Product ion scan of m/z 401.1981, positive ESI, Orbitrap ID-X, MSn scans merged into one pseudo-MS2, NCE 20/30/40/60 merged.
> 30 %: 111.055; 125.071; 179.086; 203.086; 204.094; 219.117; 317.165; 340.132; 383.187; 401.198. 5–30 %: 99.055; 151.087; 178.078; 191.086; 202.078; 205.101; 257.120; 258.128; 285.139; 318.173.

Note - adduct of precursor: [M+H]+
What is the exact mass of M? 400.1899
Formula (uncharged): C24H24N4O2
Write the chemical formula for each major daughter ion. 383.187 C24H23N4O+; 340.132 C23H18NO2+; 317.165 C21H21N2O+; 219.117 C17H15+; 204.094 C16H12+; 203.086 C16H11+; 202.078 C16H10+; 179.086 C14H11+
NEUTRAL_LOSSES: H2O (water) to 383.187
Unsaturation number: 15
Substructure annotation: alcohol; nitrile; benzene ring; pyrazole
Give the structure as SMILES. CC(C)C1(c2cc(CO)cc(-c3ccccc3)c2)C(C#N)=C(N)Oc2n[nH]c(C)c21
Library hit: SHIN1
